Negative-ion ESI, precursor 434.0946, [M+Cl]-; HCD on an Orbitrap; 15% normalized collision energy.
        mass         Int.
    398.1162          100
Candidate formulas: C20H21N3O4S (-0.2 ppm), C12H25N5O6S2 (+1.4 ppm), C9H24ClF2N7O4S (-3.8 ppm); 80 CHNOPSFCl formulas within 5 ppm
Neutral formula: C20H21N3O4S
MS2 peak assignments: 398.1162 C20H20N3O4S-
Which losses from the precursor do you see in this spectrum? ClH (hydrogen chloride) to 398.1162
SMILES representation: CCOC(=O)c1cccc(NS(=O)(=O)c2cc(-c3cc(C)[nH]n3)ccc2C)c1
Library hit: ETHYL 3-[2-METHYL-5-(3-METHYL-1H-PYRAZOL-5-YL)BENZENESULFONAMIDO]BENZOATE
